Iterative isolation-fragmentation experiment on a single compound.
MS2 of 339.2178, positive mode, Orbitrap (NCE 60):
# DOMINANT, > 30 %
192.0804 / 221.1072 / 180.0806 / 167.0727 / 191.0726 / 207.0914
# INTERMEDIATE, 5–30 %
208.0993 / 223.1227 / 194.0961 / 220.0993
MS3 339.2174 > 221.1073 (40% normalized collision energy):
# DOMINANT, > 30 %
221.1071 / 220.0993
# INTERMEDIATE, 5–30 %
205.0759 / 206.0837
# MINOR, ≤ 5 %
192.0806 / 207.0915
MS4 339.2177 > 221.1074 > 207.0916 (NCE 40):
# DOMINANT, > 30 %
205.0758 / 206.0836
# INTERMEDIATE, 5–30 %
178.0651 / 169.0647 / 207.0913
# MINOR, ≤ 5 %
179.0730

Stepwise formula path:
C20H27N4O+ -(C5H14N2O)-> C15H13N2+ -(CH2)-> C14H11N2+
ADDUCT: [M+H]+
FORMULA: C20H26N4O
CLASS: Quinolines and derivatives / Indoloquinolines
SMILES: CCN(CC)C(=O)NC1C=C2c3cccc4[nH]cc(c34)CC2N(C)C1
NAME: Lisuride
